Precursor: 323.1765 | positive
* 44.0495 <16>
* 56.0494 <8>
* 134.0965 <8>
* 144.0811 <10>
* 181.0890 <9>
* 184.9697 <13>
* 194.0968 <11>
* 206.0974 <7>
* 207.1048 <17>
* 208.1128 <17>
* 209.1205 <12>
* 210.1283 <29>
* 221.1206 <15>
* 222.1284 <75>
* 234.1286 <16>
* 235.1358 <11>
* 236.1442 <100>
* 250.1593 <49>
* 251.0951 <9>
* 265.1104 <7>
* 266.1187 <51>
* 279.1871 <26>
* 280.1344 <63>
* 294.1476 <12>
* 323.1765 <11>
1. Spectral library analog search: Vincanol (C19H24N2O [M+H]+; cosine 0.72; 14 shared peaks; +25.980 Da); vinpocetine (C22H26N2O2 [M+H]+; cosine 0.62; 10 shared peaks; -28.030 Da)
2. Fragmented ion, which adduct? [M+H]+
3. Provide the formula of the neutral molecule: C20H22N2O2
4. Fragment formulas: 280.1344 C18H18NO2+; 279.1871 C19H23N2+; 266.1187 C17H16NO2+; 250.1593 C18H20N+; 236.1442 C17H18N+; 222.1284 C16H16N+; 210.1283 C15H16N+; 207.1048 C15H13N+
5. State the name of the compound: Apovincaminic acid
6. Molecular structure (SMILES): C1(C(=O)O)=CC2(CC)CCCN3CCc4c(n1c1ccccc41)C32
7. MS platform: Orbitrap ID-X
8. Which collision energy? NCE 45
